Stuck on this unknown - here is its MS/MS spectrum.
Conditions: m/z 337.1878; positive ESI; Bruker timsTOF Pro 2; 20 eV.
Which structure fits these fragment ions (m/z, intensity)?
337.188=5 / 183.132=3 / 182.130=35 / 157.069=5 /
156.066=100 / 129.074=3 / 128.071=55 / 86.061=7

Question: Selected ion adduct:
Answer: [M+H]+
Question: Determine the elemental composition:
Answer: C16H24N4O4
Question: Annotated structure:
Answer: C1CN(Cc2cc(C)on2)CCN1C(=O)C1COCCN1C(C)=O
